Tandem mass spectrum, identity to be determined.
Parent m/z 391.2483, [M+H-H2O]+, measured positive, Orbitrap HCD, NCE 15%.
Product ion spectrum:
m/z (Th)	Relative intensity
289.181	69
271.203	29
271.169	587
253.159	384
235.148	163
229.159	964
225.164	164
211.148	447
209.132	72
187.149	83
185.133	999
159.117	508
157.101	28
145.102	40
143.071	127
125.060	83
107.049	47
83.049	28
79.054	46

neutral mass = 408.2512
precursor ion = C23H35O5+
fragments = 271.169 C18H23O2+; 229.159 C16H21O+; 185.133 C14H17+
formula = C23H36O6
rdbe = 6
class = Medium-chain hydroxy acids and derivatives
np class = Polyketides; Cyclic polyketides
groups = carboxylic acid, ester, alcohol
name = Mevinic acid
smiles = CCC(C)C(=O)OC1CCC=C2C=CC(C)C(CCC(O)CC(O)CC(=O)O)C21
main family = Trichocomaceae
